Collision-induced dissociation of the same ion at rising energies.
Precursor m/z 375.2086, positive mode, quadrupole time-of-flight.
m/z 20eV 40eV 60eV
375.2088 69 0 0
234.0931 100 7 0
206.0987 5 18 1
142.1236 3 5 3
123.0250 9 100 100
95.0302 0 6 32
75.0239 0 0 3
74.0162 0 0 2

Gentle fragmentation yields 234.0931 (C13H13FNO2+) as the main ion, while stronger fragmentation makes 123.0250 (C7H4FO+) the main ion.
Question: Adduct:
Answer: [M+H]+
Question: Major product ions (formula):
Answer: 234.0931 C13H13FNO2+, 206.0987 C12H13FNO+, 123.0250 C7H4FO+, 95.0302 C6H4F+
Question: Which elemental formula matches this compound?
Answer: C21H27FN2O3
Question: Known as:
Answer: 4-[1-(4-fluorobenzoyl)piperidine-3-carbonyl]-octahydro-2H-1,4-benzoxazine
Question: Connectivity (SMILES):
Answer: O=C(c1ccc(F)cc1)N1CCCC(C(=O)N2CCOC3CCCCC32)C1
